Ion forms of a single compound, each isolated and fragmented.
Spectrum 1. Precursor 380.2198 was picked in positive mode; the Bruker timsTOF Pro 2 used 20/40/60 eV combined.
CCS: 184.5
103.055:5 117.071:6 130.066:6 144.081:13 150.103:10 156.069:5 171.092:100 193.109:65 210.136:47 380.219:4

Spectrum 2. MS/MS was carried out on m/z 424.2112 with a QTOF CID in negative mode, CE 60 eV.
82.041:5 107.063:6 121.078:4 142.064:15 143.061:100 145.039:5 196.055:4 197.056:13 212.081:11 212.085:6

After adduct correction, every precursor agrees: 379.2125 from 380.2198 as [M+H]+; 379.2130 from 424.2112 as [M+HCOO]-.
Formula: C20H25N7O
Fragments: from the [M+HCOO]- precursor, 143.061 C9H7N2-, 121.078 C7H9N2-, 107.063 C6H7N2-, 82.041 C3H4N3-
Smiles: n1ncn(C)c1C1CCN(C(=O)NC(C)c2ccc(-n3cccn3)cc2)CC1
Name: 4-(4-methyl-4H-1,2,4-triazol-3-yl)-N-{1-[4-(1H-pyrazol-1-yl)phenyl]ethyl}piperidine-1-carboxamide
